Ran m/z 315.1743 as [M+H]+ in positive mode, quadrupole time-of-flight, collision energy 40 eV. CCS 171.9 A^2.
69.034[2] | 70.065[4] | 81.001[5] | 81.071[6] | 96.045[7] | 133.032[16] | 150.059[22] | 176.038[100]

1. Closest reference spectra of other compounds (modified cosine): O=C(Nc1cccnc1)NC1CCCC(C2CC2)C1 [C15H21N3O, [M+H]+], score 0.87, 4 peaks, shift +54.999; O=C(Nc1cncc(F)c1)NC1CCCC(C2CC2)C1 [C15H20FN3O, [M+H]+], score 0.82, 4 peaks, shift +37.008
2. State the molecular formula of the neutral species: C15H26N2O3S
3. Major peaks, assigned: 176.038 C6H10NO3S+; 150.059 C5H12NO2S+; 133.032 C5H9O2S+
4. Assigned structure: CS(=O)(=O)C1CCN(C(=O)NCCC2=CCCCCC2)C1
